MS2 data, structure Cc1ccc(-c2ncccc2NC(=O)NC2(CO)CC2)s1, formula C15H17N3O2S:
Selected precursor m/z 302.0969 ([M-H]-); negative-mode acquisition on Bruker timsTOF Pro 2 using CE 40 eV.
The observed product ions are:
msms <- data.frame(mz = c(112.0395, 117.0450, 130.0522, 131.0605, 141.0464, 155.0612, 174.0261, 175.0296, 189.0488, 190.0628),
  intensity = c(5, 15, 3, 34, 4, 100, 7, 4, 77, 2),
  assignment = c("C5H6NO2-", NA, NA, NA, NA, NA, "C9H6N2S-", NA, "C10H9N2S-", "C9H8N3O2-"))
CCS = 184.7
